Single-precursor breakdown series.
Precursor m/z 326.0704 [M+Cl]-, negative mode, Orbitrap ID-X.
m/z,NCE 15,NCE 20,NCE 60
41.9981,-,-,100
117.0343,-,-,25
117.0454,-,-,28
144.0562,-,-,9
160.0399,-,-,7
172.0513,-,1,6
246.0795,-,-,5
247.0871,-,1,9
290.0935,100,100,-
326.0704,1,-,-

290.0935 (C17H12N3O2-) is most intense at low collision energy but is overtaken by 41.9981 (CNO-) at high collision energy.
1. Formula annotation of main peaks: 290.0935 C17H12N3O2-; 117.0454 C7H5N2-; 117.0343 C8H5O-; 41.9981 CNO-
2. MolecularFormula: C17H13N3O2
3. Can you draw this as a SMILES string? O=C(NCc1nc2ccccc2[nH]1)c1coc2ccccc12
